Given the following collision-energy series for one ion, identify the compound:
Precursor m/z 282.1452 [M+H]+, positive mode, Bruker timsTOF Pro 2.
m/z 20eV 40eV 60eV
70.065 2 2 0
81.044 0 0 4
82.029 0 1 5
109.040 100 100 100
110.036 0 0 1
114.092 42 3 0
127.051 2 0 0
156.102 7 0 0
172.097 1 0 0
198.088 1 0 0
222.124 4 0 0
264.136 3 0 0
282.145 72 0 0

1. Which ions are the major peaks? 114.092 C6H12NO+; 109.040 C5H5N2O+
2. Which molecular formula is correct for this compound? C13H19N3O4
3. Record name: 3-[1-(1-methyl-1H-pyrazol-4-yl)-N-[(oxolan-2-yl)methyl]formamido]propanoic acid
4. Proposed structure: Cn1cc(C(=O)N(CCC(=O)O)CC2CCCO2)cn1
